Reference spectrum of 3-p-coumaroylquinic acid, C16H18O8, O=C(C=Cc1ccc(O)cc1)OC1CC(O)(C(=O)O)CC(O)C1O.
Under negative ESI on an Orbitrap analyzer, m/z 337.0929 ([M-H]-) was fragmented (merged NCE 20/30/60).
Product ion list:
**≤ 5 %** 173.0454 [C7H9O5-],93.0346 [C6H5O-],155.0351 [C7H7O4-],85.0295 [C4H5O2-]
**5–30 %** 191.0559 [C7H11O6-],337.0908
**> 30 %** 163.0400 [C9H7O3-],119.0503 [C8H7O-]
